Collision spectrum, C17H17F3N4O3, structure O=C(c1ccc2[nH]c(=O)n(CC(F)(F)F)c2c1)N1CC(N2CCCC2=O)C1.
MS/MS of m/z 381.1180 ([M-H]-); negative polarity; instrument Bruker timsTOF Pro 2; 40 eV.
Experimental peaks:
{84.046, 4%} <C4H6NO->,
{127.030, 10%} <C8H3N2->,
{172.051, 3%} <C9H6N3O->,
{202.043, 24%},
{230.038, 4%} <C11H5FN3O2->,
{250.044, 37%},
{283.121, 11%},
{293.103, 3%} <C16H13N4O2->,
{313.111, 100%} <C16H14FN4O2->,
{341.107, 6%} <C17H14FN4O3->,
{361.112, 54%} <C17H15F2N4O3->
CCS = 190.9
